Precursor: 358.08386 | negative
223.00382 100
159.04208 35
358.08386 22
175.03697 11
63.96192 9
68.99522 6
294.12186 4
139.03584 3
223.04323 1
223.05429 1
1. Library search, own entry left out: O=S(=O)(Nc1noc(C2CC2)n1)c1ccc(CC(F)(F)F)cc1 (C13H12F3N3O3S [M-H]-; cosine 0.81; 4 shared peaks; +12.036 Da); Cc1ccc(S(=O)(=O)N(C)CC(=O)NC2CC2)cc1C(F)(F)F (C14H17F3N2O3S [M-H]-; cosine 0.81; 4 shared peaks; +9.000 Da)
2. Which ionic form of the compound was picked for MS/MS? [M-H]-
3. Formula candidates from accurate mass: C12H15ClFN7O3 (+0.7 ppm), C15H16F3N3O2S (-1.1 ppm), C18H15F2N3OS (+2.1 ppm), C8H19ClF4N5O2P (+2.9 ppm); 56 CHNOPSFCl formulas within 5 ppm
4. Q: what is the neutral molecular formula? C15H16F3N3O2S
5. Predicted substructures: sulfonamide, benzene ring, pyrazole, trifluoromethyl
6. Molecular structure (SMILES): O=S(=O)(Nc1cnn2c1CCCC2)c1ccc(CC(F)(F)F)cc1
7. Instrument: Orbitrap ID-X
8. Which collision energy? NCE 45%
